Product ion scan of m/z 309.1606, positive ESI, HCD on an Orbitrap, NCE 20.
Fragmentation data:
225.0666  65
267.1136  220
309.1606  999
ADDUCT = [M+H]+
CANDIDATE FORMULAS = C14H23F3N2S (-0.3 ppm), C12H20N8S (+0.5 ppm), C18H25ClO2 (-3.2 ppm), C13H22F2N2O4 (-4.7 ppm); 15 CHNOPSFCl formulas within 5 ppm
FORMULA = C12H20N8S
CLASS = Aminotriazines
SMILES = CSc1ncn(-c2nc(NC(C)C)nc(NC(C)C)n2)n1
NAME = 6-[3-(METHYLSULFANYL)-1H-1,2,4-TRIAZOL-1-YL]-N2,N4-BIS(PROPAN-2-YL)-1,3,5-TRIAZINE-2,4-DIAMINE
